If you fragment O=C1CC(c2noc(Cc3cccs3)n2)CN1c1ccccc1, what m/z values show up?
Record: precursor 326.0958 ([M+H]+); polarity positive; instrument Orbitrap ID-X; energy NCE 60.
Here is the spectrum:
<pre>
97.0107 = 999,
157.0761 = 164,
160.0755 = 127,
186.0663 = 97,
132.0809 = 95,
104.0495 = 80,
160.0875 = 76,
106.0652 = 63,
131.0605 = 52,
130.0652 = 44,
117.0573 = 43,
118.0652 = 37
</pre>
